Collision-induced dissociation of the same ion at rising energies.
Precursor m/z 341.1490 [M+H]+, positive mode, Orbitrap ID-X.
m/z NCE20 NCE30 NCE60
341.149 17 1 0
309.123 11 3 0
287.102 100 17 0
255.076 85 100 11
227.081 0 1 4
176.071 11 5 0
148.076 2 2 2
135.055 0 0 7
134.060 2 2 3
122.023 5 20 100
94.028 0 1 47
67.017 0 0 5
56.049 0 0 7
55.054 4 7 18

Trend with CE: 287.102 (C15H15N2O4+) dominant early, 122.023 (C6H4NO2+) dominant late.
Formula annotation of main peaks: 309.123 C18H17N2O3+; 287.102 C15H15N2O4+; 255.076 C14H11N2O3+; 176.071 C10H10NO2+; 122.023 C6H4NO2+; 94.028 C5H4NO+; 55.054 C4H7+
Suggest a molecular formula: C19H20N2O4
Elucidated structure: COC(=O)c1ccccc1N(C)C(=O)c1ccnc(OCC2CC2)c1
